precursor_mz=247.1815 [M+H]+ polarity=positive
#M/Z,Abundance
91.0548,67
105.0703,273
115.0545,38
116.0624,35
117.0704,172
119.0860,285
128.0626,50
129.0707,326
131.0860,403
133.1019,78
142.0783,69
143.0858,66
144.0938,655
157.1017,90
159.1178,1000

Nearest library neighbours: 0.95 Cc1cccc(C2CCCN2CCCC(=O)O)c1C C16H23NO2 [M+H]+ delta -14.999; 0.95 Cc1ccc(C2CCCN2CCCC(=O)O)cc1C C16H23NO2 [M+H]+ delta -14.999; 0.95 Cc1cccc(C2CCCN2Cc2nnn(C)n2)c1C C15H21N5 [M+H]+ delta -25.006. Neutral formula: C15H22N2O. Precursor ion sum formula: C15H23N2O+. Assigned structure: Cc1ccc(C)c(C2CCCN2C(=O)C(C)N)c1. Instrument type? Bruker timsTOF Pro 2. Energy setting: 40 eV. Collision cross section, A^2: 158.4.
